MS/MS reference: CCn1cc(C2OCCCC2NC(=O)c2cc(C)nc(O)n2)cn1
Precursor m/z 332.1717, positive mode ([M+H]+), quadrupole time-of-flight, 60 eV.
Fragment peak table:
m=80.0495 i=46
m=81.0454 i=787
m=94.0528 i=56
m=94.0656 i=49
m=95.0611 i=156
m=96.0447 i=48
m=96.0814 i=95
m=107.0616 i=46
m=109.0399 i=121
m=109.0764 i=999
m=123.0552 i=70
m=123.0925 i=358
m=135.0922 i=53
m=150.0784 i=68
m=151.0870 i=174
CCS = 176.3
